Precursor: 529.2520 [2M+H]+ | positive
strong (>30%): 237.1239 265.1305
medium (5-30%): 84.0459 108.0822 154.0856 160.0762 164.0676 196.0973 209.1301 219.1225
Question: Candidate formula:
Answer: C12H16N4O3
Question: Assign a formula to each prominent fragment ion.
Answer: 265.1305 C12H17N4O3+; 154.0856 C8H12NO2+; 108.0822 C7H10N+; 84.0459 C4H6NO+
Question: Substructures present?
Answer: carboxylic acid; amide; pyrrolidine
Question: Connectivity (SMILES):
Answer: Cn1cc(C(=O)N2CCC3(C(=O)O)CCCC23)nn1
Question: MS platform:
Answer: Bruker timsTOF Pro 2
Question: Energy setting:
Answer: 40 eV
Question: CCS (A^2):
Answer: 216.9
